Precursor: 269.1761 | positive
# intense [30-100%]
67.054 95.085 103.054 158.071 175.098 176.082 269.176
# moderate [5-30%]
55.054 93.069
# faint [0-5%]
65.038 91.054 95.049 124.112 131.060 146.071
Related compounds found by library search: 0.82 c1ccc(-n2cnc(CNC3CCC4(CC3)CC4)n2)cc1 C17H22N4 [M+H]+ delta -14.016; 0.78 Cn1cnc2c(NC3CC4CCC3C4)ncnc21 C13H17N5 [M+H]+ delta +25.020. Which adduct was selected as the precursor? [M+H]+. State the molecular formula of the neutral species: C16H20N4. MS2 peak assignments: 175.098 C9H11N4+; 95.085 C7H11+; 67.054 C5H7+. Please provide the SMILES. c1ccc(-n2cnc(CNC3CC4CCC3C4)n2)cc1. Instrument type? Orbitrap ID-X. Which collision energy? merged NCE 20/30/60.
